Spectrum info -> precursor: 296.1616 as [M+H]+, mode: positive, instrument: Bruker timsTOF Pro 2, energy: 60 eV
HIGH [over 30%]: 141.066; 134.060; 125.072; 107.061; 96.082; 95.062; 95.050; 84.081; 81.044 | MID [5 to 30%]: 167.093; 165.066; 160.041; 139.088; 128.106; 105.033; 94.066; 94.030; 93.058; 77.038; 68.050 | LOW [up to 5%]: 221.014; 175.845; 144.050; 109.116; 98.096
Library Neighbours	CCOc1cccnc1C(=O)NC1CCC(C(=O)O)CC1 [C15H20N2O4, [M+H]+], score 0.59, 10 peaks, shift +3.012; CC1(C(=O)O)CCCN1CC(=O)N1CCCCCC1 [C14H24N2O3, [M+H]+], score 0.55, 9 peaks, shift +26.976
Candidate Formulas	C11H22FN3O5 (-0.1 ppm), C14H21N3O4 (+3.8 ppm), C14H22ClN5 (-6.9 ppm); 20 CHNOPSFCl formulas within 10 ppm
Formula	C14H21N3O4
Fragments	141.066 C6H9N2O2+, 125.072 C6H9N2O+, 96.082 C6H10N+
Smiles	COC(=O)C(C)N(Cc1cc(=O)n(C)c(=O)n1C)C1CC1
